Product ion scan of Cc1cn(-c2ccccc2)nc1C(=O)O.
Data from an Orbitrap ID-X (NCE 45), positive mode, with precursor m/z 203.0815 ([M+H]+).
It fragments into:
[
'54.034','7'
'77.038','4' "C6H5+"
'95.049','16'
'103.054','8'
'104.049','22'
'105.044','3'
'116.049','6'
'117.057','19'
'128.049','25' "C9H6N+"
'130.065','41'
'140.049','5' "C10H6N+"
'142.052','42' "C9H6N2+"
'146.060','13'
'155.060','7' "C10H7N2+"
'156.068','5' "C10H8N2+"
'157.076','4' "C10H9N2+"
'158.060','2'
'185.071','48' "C11H9N2O+"
'203.081','100' "C11H11N2O2+"
]
